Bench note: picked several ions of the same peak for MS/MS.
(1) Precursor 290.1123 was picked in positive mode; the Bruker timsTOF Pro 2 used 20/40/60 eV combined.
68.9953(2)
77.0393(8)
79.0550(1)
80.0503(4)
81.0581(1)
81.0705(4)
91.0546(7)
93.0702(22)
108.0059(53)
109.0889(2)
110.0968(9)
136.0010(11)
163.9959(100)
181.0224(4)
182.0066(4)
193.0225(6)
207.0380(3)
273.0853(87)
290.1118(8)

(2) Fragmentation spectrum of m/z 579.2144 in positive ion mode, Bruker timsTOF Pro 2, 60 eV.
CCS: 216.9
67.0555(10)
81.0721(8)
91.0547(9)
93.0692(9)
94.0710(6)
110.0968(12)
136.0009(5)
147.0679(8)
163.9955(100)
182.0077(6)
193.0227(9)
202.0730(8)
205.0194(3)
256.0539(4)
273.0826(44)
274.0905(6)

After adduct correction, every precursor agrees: 289.1050 from 290.1123 as [M+H]+, 289.1036 from 579.2144 as [2M+H]+.
1. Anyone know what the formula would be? C12H14F3N3O2
2. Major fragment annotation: from the [2M+H]+ precursor, 163.9955 C5HF3NO2+; 110.0968 C7H12N+; 93.0692 C7H9+; 91.0547 C7H7+; 67.0555 C5H7+
3. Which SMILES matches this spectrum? NC1CN(C(=O)c2coc(C(F)(F)F)n2)CC12CCC2
